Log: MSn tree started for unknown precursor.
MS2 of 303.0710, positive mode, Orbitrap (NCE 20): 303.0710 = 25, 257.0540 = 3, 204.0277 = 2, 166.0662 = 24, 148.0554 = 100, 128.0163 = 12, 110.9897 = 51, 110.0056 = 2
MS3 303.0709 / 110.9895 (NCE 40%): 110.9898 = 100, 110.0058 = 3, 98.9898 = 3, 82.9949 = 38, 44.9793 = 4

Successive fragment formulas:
C14H12FN4OS+, minus C9H9FN4 gives C5H3OS+
How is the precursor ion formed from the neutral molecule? [M+H]+. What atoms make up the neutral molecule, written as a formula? C14H11FN4OS. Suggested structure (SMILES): O=C(NCc1cn(-c2ccc(F)cc2)nn1)c1cccs1.
